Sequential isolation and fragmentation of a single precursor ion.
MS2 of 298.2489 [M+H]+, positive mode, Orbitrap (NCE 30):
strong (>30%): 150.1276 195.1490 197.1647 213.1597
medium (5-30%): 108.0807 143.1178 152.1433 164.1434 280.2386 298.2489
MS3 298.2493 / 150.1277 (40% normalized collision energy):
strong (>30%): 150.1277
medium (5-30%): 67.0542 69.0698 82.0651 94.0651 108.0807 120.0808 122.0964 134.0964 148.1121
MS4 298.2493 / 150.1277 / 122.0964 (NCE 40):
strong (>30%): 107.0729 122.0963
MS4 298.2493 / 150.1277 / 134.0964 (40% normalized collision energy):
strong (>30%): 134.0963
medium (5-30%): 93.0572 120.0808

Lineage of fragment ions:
C16H32N3O2+, minus C6H16N2O2 gives C10H16N+, minus C2H4 gives C8H12N+
C16H32N3O2+, minus C6H16N2O2 gives C10H16N+, minus CH4 gives C9H12N+
Formula	C16H31N3O2
Smiles	CC(C)NC(=O)CN1CCC(O)(CN2CCCCC2)CC1
Name	2-{4-hydroxy-4-[(piperidin-1-yl)methyl]piperidin-1-yl}-N-(propan-2-yl)acetamide
